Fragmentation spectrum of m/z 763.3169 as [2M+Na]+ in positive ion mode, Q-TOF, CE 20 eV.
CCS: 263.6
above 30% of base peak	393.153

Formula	C19H22N4O4
Fragments	393.153 C19H22N4NaO4+
